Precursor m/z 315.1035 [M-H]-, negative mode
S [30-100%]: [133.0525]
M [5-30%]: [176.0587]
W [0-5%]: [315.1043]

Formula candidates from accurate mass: C14H16N6OS (+0.5 ppm), C18H17FO4 (-1.0 ppm), C16H14F2N4O (-8.8 ppm), C8H16ClF3N8 (-9.7 ppm); 57 CHNOPSFCl formulas within 10 ppm. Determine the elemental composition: C14H16N6OS. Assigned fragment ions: 176.0587 C7H6N5O-, 133.0525 C6H5N4-. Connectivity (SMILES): CCc1cnc(CCNC(=O)Nc2nnc3ccccn23)s1. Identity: 3-[2-(5-ethyl-1,3-thiazol-2-yl)ethyl]-1-{[1,2,4]triazolo[4,3-a]pyridin-3-yl}urea. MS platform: Bruker timsTOF Pro 2. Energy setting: 20 eV. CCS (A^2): 177.6.
